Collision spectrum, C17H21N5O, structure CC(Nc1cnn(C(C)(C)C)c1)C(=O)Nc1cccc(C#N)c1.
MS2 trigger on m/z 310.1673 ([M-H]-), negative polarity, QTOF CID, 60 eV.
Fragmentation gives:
90.0354 5 C6H4N-
94.0421 5
108.0569 20 C5H6N3-
117.0461 100 C7H5N2-
156.0327 14
171.0566 10 C10H7N2O-
Ion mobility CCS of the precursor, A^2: 183.1
